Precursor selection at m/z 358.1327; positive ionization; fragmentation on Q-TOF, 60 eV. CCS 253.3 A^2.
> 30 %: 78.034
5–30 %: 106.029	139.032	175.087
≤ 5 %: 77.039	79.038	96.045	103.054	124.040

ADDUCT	[M+H]+
PRECURSOR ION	C19H21ClN3O2+
FORMULA	C19H20ClN3O2
SMILES	c1(Cl)ccc(C)c(CNC(=O)C2CCCN2C(=O)c2ccccn2)c1
